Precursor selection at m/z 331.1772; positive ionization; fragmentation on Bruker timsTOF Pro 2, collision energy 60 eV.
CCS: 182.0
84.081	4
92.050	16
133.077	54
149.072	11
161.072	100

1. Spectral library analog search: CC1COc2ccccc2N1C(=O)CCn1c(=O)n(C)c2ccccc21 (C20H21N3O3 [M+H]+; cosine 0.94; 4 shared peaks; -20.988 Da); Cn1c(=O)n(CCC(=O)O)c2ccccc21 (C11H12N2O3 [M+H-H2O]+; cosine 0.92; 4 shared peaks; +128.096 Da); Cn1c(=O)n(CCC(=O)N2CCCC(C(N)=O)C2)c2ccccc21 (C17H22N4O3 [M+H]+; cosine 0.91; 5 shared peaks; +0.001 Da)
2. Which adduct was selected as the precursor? [M+H]+
3. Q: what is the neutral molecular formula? C17H22N4O3
4. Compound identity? 3-(3-methyl-2-oxo-2,3-dihydro-1H-1,3-benzodiazol-1-yl)-N-(2-oxoazepan-3-yl)propanamide
5. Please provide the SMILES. Cn1c(=O)n(CCC(=O)NC2CCCCNC2=O)c2ccccc21
